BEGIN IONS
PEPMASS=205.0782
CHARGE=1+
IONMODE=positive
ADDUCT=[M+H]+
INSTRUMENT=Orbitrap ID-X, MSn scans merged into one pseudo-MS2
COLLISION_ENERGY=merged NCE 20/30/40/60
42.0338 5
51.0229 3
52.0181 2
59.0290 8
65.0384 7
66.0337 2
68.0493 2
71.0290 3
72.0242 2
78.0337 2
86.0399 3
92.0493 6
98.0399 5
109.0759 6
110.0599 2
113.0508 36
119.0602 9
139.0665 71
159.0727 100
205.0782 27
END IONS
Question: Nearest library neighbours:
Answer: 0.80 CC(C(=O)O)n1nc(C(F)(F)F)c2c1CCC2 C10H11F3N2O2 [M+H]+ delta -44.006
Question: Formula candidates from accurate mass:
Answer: C8H10F2N2O2 (-0.5 ppm), C13H13Cl (+1.7 ppm), C9H14FO2P (-3.0 ppm), C10H14ClFO (-3.9 ppm)
Question: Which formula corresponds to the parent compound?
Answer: C8H10F2N2O2
Question: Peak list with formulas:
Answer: 159.0727 C7H9F2N2+; 139.0665 C7H8FN2+; 119.0602 C7H7N2+; 113.0508 C5H6FN2+; 109.0759 C6H9N2+
Question: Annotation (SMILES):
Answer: Cc1cc(C(F)F)nn1C(C)C(=O)O
